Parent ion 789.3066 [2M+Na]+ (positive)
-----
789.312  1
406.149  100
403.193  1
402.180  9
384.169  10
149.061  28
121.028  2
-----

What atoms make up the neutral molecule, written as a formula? C19H21N5O4. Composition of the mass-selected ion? C38H42N10NaO8+. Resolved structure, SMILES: CCOc1ccc(C(=O)N2CCOCC2c2noc(-c3cnn(C)c3)n2)cc1. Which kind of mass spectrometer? Bruker timsTOF Pro 2. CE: 20/40/60 eV combined. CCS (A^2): 285.4.
